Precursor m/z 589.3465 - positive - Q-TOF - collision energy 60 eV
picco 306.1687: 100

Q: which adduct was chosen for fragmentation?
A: [2M+Na]+
Q: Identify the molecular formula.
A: C15H25NO4
Q: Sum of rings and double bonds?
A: 4
Q: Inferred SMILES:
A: C1(OCC(=O)N2CCC(C(=O)O)CC2)CCCC(C)C1
Q: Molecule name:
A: 1-{2-[(3-methylcyclohexyl)oxy]acetyl}piperidine-4-carboxylic acid
